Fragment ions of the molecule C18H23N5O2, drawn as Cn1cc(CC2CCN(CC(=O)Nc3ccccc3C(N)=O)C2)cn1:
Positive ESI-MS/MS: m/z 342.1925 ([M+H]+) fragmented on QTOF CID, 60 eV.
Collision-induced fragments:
[135.0927, 999]  [133.0768, 128]  [120.0692, 89]  [119.0610, 25]  [118.0665, 28]  [108.0820, 175]  [107.0620, 31]  [106.0662, 26]  [95.0617, 820]  [94.0664, 230]  [93.0580, 69]  [92.0504, 26]  [91.0555, 32]  [83.0618, 32]  [80.0506, 27]  [77.0401, 63]
CCS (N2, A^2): 185.6
